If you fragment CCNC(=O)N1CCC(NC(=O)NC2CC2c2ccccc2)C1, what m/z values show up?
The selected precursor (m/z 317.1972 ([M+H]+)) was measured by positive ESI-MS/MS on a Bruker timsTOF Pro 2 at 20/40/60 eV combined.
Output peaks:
>30% at m/z 87.0924 [C4H11N2+],113.0716 [C5H9N2O+],115.0550 [C9H7+],117.0707 [C9H9+],158.1294 [C7H16N3O+],184.1087 [C8H14N3O2+],272.1398 [C15H18N3O2+].
5-30% at m/z 70.0662 [C4H8N+],85.0404 [C3H5N2O+],91.0551 [C7H7+],134.0972 [C9H12N+],139.0511 [C6H7N2O2+],246.1612 [C14H20N3O+],317.1980 [C17H25N4O2+].
CCS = 177.3
